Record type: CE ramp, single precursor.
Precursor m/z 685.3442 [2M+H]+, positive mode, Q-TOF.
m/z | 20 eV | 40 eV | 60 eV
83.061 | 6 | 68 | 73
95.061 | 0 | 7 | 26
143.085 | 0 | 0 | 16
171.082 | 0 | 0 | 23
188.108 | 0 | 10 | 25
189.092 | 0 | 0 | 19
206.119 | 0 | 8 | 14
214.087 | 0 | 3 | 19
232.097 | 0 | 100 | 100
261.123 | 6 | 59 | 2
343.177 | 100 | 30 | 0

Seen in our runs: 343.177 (C18H23N4O3+) tops the low-energy scan, 232.097 (C13H14NO3+) tops the high-energy scan.
{"fragments": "343.177 C18H23N4O3+; 261.123 C14H17N2O3+; 232.097 C13H14NO3+; 214.087 C13H12NO2+; 206.119 C12H16NO2+; 189.092 C12H13O2+; 188.108 C12H14NO+; 171.082 C12H11O+", "formula": "C18H22N4O3", "smiles": "C1CC(c2ccccc2C(=O)O)CCN1C(=O)NCc1cnn(C)c1"}
